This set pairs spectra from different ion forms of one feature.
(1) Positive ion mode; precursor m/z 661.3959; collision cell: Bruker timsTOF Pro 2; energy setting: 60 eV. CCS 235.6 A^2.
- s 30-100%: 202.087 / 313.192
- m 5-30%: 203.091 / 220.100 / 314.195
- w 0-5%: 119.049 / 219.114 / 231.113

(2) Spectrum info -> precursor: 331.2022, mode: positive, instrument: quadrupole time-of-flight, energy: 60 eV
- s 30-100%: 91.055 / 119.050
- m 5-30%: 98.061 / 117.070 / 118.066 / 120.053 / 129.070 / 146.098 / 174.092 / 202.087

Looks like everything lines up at 330.1943 from 661.3959 as [2M+H]+, 330.1949 from 331.2022 as [M+H]+ neutral.
{"formula": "C19H26N2O3", "fragments": "from the [2M+H]+ precursor, 313.192 C19H25N2O2+, 219.114 C12H15N2O2+, 202.087 C12H12NO2+, 119.049 C8H7O+", "smiles": "CC1(O)CCCN(C(=O)c2cccc(CN3CCCC3=O)c2)CC1"}
